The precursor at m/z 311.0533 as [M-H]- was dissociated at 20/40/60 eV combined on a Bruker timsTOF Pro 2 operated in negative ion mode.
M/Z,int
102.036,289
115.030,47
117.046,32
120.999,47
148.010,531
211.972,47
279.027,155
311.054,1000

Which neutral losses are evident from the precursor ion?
CH4O (methanol) to 279.027
From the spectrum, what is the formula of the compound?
C13H16N2O3S2
2D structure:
COC(CS(=O)(=O)Nc1nsc2ccccc12)C1CC1
